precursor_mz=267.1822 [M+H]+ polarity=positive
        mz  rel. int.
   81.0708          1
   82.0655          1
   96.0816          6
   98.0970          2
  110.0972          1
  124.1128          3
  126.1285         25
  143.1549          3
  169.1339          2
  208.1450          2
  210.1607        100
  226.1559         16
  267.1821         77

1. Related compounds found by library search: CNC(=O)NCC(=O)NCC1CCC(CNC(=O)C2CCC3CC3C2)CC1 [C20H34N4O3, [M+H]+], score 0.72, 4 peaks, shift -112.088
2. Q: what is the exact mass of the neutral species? 266.1743
3. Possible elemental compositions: C13H22N4O2 (+2.4 ppm), C11H27N2O3P (-3.8 ppm), C8H23ClN8 (+5.6 ppm), C12H26O6 (+7.5 ppm); 6 CHNOPSFCl formulas within 10 ppm
4. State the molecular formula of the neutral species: C13H22N4O2
5. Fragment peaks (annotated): 226.1559 C11H20N3O2+; 126.1285 C8H16N+; 96.0816 C6H10N+
6. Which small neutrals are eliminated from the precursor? C2H3N (acetonitrile) to 226.1559
7. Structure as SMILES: CCN1CC(NC(=O)Cc2nonc2C)C(C)(C)C1
8. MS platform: Bruker timsTOF Pro 2
9. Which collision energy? stepped 20/40/60 eV
10. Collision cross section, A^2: 163.9
